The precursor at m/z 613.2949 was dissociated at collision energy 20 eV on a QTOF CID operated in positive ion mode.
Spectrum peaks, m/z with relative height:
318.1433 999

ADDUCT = [2M+Na]+
FORMULA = C14H21N3O4
